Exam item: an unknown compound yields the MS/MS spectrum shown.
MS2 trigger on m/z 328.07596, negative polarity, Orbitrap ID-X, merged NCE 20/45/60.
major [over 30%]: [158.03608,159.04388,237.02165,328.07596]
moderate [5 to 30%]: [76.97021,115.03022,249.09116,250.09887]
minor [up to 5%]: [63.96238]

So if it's [M-H]-, the molecule itself is 328.07596 + 1.0073 = 329.0832 Da.
37 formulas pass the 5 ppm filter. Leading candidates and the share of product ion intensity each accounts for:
C16H15N3O3S -0.5 ppm, 100%
C14H9F2N7O -1.3 ppm, 80%
C13H16FN3O4S -4.0 ppm, 85%
C11H10F3N7O2 -4.8 ppm, 80%
Consensus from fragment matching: C16H15N3O3S (-0.5 ppm error, RDBE 11).
Assigned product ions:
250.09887 C15H12N3O-, loss of CH2O2S
249.09116 C15H11N3O-, loss of CH3O2S
237.02165 C9H7N3O3S-, loss of C7H7
159.04388 C8H5N3O-, loss of C8H9O2S
158.03608 C8H4N3O-, loss of C8H10O2S
115.03022 C7H3N2-, loss of C9H11NO3S
76.97021 CHO2S-, loss of C15H13N3O
Fragment-to-structure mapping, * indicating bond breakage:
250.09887 *Nc1ccc2ncn(Cc3ccccc3)c(=O)c2c1
249.09116 *Nc1ccc2ncn(Cc3ccccc3)c(=O)c2c1
237.02165 *n1cnc2ccc(NS(C)(=O)=O)cc2c1=O
159.04388 *Nc1ccc2ncn(*)c(=O)c2c1
Answer: C16H15N3O3S, CS(=O)(=O)Nc1ccc2ncn(Cc3ccccc3)c(=O)c2c1
